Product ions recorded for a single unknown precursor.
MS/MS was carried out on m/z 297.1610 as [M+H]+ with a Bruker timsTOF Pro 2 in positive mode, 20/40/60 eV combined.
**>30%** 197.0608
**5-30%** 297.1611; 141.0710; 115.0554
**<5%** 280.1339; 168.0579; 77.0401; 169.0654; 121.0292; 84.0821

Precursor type [M+H]+; M(neutral) = 297.1610 - 1.0073 = 296.1537 Da.
Accurate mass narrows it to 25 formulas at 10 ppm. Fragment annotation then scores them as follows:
C11H20N8S +1.9 ppm, 97%
C18H20N2O2 +4.2 ppm, 100%
C11H17FN8O +9.4 ppm, 99%
Fragments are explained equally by C18H20N2O2 and C11H17FN8O; identified formula C18H20N2O2 (+4.2 ppm, RDBE 10).
Reading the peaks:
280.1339 C18H18NO2+, loss of ammonia (H3N)
197.0608 C13H9O2+, loss of C5H12N2
141.0710 C11H9+, loss of C7H12N2O2
Name: 1-(2-phenoxybenzoyl)piperidin-3-amine; Formula: C18H20N2O2; SMILES: NC1CCCN(C(=O)c2ccccc2Oc2ccccc2)C1
